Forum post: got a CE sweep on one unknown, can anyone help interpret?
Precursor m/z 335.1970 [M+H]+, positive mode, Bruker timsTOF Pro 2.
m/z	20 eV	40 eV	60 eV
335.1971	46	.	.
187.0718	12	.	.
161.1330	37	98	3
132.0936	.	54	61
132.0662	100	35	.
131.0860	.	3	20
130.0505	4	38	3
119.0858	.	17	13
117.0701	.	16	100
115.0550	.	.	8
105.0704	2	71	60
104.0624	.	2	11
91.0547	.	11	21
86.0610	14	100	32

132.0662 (C5H10NO3+) is most intense at low collision energy but is overtaken by 117.0701 (C9H9+) at high collision energy.
Question: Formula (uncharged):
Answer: C18H26N2O4
Question: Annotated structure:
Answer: CCC(C)(C)c1ccc(CNC(=O)N2CCOC(C(=O)O)C2)cc1
